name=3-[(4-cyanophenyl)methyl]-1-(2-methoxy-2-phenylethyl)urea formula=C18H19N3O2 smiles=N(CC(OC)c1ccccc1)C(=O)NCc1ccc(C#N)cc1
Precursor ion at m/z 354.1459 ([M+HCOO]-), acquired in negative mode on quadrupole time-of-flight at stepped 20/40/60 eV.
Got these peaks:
m/z 102.035 : 18.4 / 116.050 : 7.2 / 118.065 : 59.0 / 157.039 : 27.9 / 174.067 : 95.9 / 233.108 : 15.9 / 276.113 : 18.1 / 308.142 : 100.0
